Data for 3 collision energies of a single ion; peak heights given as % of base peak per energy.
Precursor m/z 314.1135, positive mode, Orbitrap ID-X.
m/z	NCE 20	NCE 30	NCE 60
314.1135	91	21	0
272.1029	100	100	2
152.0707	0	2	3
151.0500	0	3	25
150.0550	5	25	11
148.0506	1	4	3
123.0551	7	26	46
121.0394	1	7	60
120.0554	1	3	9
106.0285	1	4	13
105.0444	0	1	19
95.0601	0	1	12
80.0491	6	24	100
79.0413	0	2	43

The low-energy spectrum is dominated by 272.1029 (C14H14N3O3+), the high-energy spectrum by 80.0491 (C5H6N+).
Adduct: [M+H]+
Formula: C16H15N3O4
Smiles: c1cnccc1C(=O)NN=Cc1ccc(OC(C)=O)c(OC)c1
